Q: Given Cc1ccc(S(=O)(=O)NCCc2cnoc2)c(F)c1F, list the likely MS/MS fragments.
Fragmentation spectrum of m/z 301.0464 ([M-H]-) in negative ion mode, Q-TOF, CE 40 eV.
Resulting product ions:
mz_values: [77.966, 107.029, 122.041, 127.037, 138.036, 142.047, 165.997, 186.003, 206.010]
intensity_values: [99, 2, 4, 13, 3, 50, 9, 45, 100]
Collision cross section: 160.1
